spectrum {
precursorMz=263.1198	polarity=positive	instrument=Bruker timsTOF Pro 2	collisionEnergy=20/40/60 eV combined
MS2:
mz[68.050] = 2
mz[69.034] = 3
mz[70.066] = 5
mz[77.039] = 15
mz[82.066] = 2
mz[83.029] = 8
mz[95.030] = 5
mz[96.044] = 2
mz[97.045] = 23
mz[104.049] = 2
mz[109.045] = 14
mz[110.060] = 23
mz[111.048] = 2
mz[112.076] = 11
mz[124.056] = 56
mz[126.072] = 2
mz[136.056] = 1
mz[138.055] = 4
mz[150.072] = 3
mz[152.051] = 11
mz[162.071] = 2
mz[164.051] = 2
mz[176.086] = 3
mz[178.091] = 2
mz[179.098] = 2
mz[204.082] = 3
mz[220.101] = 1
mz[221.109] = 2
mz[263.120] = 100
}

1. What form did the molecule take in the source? [M+H]+
2. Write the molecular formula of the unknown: C14H15FN2O2
3. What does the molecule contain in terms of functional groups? amide, benzene ring, aryl fluoride
4. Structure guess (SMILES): Cc1ccc(NC(=O)Cc2c(C)noc2C)cc1F
